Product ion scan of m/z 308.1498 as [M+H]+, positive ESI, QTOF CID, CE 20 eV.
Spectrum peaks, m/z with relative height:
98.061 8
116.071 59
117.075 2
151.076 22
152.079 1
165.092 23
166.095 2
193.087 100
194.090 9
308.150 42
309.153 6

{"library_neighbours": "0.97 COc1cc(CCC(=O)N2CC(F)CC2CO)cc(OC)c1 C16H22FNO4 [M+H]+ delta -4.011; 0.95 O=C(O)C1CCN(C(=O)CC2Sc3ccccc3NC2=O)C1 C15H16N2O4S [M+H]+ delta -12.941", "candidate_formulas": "C9H21N7O3S (-0.4 ppm), C17H25NS2 (-1.0 ppm), C16H21NO5 (+1.8 ppm), C11H22ClN5O3 (+4.6 ppm), C9H18FN7O4 (+6.8 ppm); 24 CHNOPSFCl formulas within 10 ppm", "formula": "C16H21NO5", "fragments": "193.087 C11H13O3+, 165.092 C10H13O2+, 151.076 C9H11O2+, 116.071 C5H10NO2+, 98.061 C5H8NO+", "smiles": "COc1cc(CCC(=O)N2CCC(C(=O)O)C2)cc(OC)c1"}
